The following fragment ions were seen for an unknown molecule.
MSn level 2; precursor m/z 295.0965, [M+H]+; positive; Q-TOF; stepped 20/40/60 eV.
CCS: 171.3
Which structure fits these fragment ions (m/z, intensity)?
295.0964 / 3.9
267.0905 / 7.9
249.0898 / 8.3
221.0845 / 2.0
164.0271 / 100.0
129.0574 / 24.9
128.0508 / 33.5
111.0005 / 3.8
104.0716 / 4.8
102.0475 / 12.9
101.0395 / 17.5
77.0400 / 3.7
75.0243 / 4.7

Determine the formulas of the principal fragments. 249.0898 C12H14ClN4+, 111.0005 C6H4Cl+, 104.0716 C4H10NO2+, 77.0400 C6H5+, 75.0243 C6H3+. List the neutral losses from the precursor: CH2O2 (formic acid (or H2O + CO)) to 249.0898. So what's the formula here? C13H15ClN4O2. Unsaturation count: 8. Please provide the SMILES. CC(C(=O)O)N(C)Cc1cn(-c2ccc(Cl)cc2)nn1.
